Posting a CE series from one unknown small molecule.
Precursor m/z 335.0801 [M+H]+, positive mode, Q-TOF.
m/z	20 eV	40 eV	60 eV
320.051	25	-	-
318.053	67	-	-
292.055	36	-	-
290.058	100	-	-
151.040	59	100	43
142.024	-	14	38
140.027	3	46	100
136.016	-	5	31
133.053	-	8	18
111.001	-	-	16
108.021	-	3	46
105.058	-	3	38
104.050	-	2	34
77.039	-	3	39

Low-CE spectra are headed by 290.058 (C15H13ClNO3+); high-CE spectra are headed by 140.027 (C7H7ClN+).
fragments: 318.053 C16H13ClNO4+, 290.058 C15H13ClNO3+, 151.040 C8H7O3+, 140.027 C7H7ClN+, 111.001 C6H4Cl+, 105.058 C7H7N+, 104.050 C7H6N+, 77.039 C6H5+
formula: C16H15ClN2O4
smiles: COc1cccc(C(N)=O)c1OCC(=O)Nc1ccc(Cl)cc1
